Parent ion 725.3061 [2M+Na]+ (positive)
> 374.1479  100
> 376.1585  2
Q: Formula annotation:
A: C20H21N3O3
Q: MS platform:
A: Bruker timsTOF Pro 2
Q: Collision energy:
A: 60 eV
Q: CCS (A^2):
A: 288.5
